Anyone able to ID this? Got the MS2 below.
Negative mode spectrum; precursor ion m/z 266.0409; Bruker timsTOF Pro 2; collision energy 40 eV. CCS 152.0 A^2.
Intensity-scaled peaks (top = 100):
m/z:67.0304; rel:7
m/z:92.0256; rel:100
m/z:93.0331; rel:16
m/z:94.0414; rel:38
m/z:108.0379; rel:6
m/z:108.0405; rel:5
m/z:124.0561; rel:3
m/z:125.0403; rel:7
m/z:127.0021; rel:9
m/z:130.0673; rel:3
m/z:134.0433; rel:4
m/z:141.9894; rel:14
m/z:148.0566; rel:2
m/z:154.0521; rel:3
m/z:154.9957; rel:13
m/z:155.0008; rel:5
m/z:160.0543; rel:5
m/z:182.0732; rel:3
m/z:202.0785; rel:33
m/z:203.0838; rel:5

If [M-H]- is correct, the neutral compound is 266.0409 + 1.0073 = 267.0482 Da.
Accurate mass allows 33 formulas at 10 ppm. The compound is C11H10FN3O2S (+1.5 ppm, 8 rings plus double bonds).
Breaking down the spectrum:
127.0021 C6H4FS-, loss of C5H5N3O2
108.0379 C7H5F-, loss of C4H4N3O2S
94.0414 C4H4N3-, loss of C7H5FO2S
92.0256 C4H2N3-, loss of C7H7FO2S
Substructures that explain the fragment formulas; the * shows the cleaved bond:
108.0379 *c1cccc(F)c1C
94.0414 *Nc1ncccn1
92.0256 *Nc1ncccn1
The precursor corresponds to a C11H10FN3O2S species with structure Cc1c(F)cccc1S(=O)(=O)Nc1ncccn1.
